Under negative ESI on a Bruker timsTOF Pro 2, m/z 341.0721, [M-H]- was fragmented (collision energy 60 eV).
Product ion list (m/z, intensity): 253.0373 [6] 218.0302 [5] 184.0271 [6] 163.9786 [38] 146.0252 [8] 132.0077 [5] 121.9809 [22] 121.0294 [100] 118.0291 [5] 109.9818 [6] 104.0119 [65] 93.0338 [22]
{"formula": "C16H14N4O3S", "smiles": "N#Cc1c(NC(=O)Cc2ccc3c(c2)OCCO3)nc2n1CCS2", "name": "N-{5-cyano-2H,3H-imidazo[2,1-b][1,3]thiazol-6-yl}-2-(2,3-dihydro-1,4-benzodioxin-6-yl)acetamide"}
